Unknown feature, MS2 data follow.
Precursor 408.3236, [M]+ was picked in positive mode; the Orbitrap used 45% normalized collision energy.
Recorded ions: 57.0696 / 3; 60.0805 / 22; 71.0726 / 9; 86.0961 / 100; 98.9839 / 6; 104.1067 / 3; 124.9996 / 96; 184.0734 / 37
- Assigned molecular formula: C21H47NO4P+
- Structure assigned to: Miltefosine
- SMILES: CCCCCCCCCCCCCCCCOP(=O)(O)OCC[N+](C)(C)C
- Anyone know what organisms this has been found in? Xenorhabdus nematophila, Carica papaya
